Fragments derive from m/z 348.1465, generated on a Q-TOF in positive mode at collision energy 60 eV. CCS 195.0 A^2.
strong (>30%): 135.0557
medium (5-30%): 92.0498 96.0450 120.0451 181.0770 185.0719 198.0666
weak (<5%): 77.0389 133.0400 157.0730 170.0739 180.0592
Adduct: [M+H]+
Formula: C19H17N5O2
Smiles: O=C(Nc1ccncc1)c1cccc(NC(=O)c2n[nH]c3c2CCC3)c1
